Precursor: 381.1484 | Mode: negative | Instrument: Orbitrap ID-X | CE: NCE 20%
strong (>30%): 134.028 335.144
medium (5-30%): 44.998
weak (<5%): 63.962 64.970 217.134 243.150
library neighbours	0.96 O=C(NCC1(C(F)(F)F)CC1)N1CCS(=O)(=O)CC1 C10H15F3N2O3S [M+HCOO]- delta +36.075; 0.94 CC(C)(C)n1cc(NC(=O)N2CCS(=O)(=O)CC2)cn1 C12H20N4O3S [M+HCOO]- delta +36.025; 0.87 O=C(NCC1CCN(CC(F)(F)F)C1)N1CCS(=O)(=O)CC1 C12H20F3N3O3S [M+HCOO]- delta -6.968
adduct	[M+HCOO]-
formula	C17H24N2O3S
neutral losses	CH2O2 (formic acid from the adduct) to 335.144
smiles	O=C(NC(c1ccccc1)C1CCCC1)N1CCS(=O)(=O)CC1
